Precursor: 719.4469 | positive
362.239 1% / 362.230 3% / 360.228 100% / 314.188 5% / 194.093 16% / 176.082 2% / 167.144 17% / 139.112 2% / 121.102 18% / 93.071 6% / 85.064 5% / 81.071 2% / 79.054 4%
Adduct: [2M+H]+
Formula: C20H29N3O3
Fragments: 360.228 C20H30N3O3+; 314.188 C18H24N3O2+; 194.093 C9H12N3O2+; 167.144 C11H19O+; 121.102 C9H13+; 93.071 C7H9+; 85.064 C5H9O+; 79.054 C6H7+
Smiles: c1(C(N)=O)cnc(C(=O)N(C)C2CC(OCC)C23CCCCC3)cc1C
Instrument: Bruker timsTOF Pro 2
Collision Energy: stepped 20/40/60 eV
Ccs: 275.1
